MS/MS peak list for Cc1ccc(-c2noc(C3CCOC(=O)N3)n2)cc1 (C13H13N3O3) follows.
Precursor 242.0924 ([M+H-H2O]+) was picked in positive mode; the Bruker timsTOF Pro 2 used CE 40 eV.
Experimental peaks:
- 159.0559;999
- 104.0494;305
- 171.0917;64
- 175.0744;62
- 132.0695;60
- 172.0754;60
- 199.0866;56
- 144.0824;55
